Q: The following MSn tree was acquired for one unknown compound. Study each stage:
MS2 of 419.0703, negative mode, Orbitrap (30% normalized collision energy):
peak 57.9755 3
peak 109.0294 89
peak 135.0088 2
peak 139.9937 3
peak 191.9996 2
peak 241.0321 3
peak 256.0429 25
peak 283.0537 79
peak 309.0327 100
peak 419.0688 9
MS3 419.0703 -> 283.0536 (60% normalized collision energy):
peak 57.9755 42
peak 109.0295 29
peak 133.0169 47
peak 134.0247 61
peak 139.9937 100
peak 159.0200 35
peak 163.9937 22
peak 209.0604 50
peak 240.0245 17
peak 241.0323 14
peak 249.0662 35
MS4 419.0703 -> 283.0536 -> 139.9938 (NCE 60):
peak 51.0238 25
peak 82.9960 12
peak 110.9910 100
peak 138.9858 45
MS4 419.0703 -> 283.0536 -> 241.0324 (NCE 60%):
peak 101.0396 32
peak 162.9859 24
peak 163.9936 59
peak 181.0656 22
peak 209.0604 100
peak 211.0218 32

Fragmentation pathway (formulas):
C22H15N2O5S- -(C7H4O3)-> C15H11N2O2S- -(CH2N2)-> C14H9O2S-
1. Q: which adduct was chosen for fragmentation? [M-H]-
2. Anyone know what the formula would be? C22H16N2O5S
3. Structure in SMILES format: c1c(-c2nc(NC(=O)c3ccc(O)c(O)c3)sc2-c2ccccc2)ccc(O)c1O
4. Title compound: COH29
